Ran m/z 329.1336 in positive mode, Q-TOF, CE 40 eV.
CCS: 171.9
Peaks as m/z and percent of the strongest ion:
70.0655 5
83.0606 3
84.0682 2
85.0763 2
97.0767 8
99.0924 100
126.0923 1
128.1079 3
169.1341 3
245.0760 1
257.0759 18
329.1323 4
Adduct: [M+H]+
Neutral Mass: 328.1257
Formula: C15H21FN2O3S
Rdbe: 6
Smiles: C1COCC1CN1CCN(S(=O)(=O)c2ccccc2F)CC1
Name: 1-(2-fluorobenzenesulfonyl)-4-[(oxolan-3-yl)methyl]piperazine
